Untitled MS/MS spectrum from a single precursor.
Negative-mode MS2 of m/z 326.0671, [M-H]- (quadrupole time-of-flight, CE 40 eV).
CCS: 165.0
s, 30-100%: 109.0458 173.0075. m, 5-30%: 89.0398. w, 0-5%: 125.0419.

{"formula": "C15H15F2NO3S", "smiles": "C(O)C(NS(=O)(=O)c1cccc(F)c1C)c1ccccc1F", "name": "3-fluoro-N-[1-(2-fluorophenyl)-2-hydroxyethyl]-2-methylbenzene-1-sulfonamide"}
